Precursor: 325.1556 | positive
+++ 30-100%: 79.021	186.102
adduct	[M+Na]+
neutral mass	302.1664
candidate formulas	C14H26N2O3S (-0.1 ppm), C12H20F2N6O (-0.9 ppm), C14H23F5O (-1.7 ppm), C22H22O (-2.3 ppm), C9H21F3N6O2 (-4.7 ppm); 10 CHNOPSFCl formulas within 5 ppm
formula	C14H26N2O3S
rdbe	3
name	N-[(1-methanesulfonylpyrrolidin-3-yl)methyl]-2,2,3,3-tetramethylcyclopropane-1-carboxamide
smiles	CC1(C)C(C(=O)NCC2CCN(S(C)(=O)=O)C2)C1(C)C
instrument	Orbitrap ID-X
collision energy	NCE 60
